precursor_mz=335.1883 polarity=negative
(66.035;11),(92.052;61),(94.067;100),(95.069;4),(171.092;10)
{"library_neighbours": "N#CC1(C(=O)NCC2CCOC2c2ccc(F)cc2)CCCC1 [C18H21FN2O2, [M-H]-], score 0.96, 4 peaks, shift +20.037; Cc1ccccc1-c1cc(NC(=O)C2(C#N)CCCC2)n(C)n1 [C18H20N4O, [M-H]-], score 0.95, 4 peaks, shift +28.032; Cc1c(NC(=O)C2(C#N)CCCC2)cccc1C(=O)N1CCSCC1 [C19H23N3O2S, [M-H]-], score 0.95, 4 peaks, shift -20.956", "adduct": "[M-H]-", "candidate_formulas": "C12H26ClFN8 (+0.8 ppm), C20H24N4O (+1.7 ppm), C17H25FN4O2 (-1.7 ppm), C18H29N2O2P (-3.2 ppm); 26 CHNOPSFCl formulas within 10 ppm", "formula": "C20H24N4O", "fragments": "171.092 C11H11N2-; 94.067 C6H8N-; 92.052 C6H6N-; 66.035 C4H4N-", "rdbe": "11", "smiles": "Cc1cc(C)n(-c2ccc(C(C)NC(=O)C3(C#N)CCCC3)cc2)n1", "instrument": "Bruker timsTOF Pro 2", "collision_energy": "40 eV", "ccs": "195.1"}
